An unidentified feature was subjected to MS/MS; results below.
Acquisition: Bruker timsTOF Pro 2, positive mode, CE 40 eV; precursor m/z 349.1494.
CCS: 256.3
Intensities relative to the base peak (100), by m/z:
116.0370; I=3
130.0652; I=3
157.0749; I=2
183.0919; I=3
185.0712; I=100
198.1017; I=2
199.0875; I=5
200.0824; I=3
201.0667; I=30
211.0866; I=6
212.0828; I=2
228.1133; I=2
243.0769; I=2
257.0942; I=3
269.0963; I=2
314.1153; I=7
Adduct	[M+NH4]+
Formula	C16H17N3O5
Groups	carboxylic acid; amide; benzene ring; pyrazole
Smiles	O=C(O)c1ccn(-c2cccc(CNC(=O)C3COCCO3)c2)n1
